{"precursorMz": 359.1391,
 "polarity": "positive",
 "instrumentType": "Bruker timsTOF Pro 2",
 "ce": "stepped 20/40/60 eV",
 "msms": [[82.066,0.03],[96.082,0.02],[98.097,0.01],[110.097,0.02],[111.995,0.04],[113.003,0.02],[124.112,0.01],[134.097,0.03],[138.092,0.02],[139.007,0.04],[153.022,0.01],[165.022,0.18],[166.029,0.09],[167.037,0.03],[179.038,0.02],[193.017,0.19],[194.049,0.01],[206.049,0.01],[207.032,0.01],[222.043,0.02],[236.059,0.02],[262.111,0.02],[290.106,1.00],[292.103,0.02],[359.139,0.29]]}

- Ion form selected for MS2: [M+H]+
- What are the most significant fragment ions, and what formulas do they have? 290.106 C15H17ClN3O+; 193.017 C9H6ClN2O+; 165.022 C8H6ClN2+
- Name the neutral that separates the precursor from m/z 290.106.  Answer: C2H3N3
- Composition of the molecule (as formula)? C17H19ClN6O
- SMILES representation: O=c1cc(CN2CCC(Cn3ccnn3)CC2)nc2ccc(Cl)cn12
